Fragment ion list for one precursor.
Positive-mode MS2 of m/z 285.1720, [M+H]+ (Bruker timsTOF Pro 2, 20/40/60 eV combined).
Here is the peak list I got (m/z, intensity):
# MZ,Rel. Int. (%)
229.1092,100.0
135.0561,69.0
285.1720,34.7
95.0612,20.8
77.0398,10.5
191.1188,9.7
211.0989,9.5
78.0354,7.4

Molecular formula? C16H20N4O. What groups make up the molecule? amide, pyridine, pyrazole. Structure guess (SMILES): CC(C)(C)n1nc(C(=O)Nc2ccccn2)cc1C1CC1.
